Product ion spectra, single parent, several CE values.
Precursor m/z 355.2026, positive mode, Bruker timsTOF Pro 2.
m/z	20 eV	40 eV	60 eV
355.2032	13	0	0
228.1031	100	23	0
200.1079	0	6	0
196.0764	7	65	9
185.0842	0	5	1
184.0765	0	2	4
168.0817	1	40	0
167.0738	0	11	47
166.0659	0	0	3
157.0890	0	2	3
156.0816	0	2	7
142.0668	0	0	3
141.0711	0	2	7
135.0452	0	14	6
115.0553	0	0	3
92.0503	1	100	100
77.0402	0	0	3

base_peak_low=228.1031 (C14H14NO2+); base_peak_high=92.0503 (C6H6N+)
- Ionized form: [M+H]+
- Main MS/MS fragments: 228.1031 C14H14NO2+, 196.0764 C13H10NO+, 168.0817 C12H10N+, 167.0738 C12H9N+, 135.0452 C8H7O2+, 92.0503 C6H6N+
- Give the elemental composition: C21H26N2O3
- Name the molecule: 4-[(2-methoxy-4-{[3-(oxolan-3-yl)azetidin-1-yl]methyl}phenoxy)methyl]pyridine
- Candidate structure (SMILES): COc1cc(CN2CC(C3CCOC3)C2)ccc1OCc1ccncc1
